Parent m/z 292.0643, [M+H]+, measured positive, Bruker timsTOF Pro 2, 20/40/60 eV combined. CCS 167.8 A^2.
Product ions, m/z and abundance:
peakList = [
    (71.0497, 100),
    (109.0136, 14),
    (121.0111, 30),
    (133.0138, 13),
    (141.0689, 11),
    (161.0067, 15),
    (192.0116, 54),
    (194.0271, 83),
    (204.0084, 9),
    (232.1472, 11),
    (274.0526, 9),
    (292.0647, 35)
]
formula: C14H13NO4S
name: 5-[(2S)-oxolane-2-amido]-1-benzothiophene-2-carboxylic acid
smiles: O=C(O)c1cc2cc(NC(=O)C3CCCO3)ccc2s1
